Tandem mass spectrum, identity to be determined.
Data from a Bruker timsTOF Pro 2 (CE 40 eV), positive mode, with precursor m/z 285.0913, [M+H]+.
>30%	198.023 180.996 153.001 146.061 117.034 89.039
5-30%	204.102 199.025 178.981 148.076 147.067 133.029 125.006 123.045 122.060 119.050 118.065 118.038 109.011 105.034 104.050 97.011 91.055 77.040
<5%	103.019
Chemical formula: C12H16N2O4S. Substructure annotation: amide; alcohol; sulfonamide; benzene ring. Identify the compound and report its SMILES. Cc1c(C(=O)N2CC(C)(O)C2)cccc1S(N)(=O)=O.
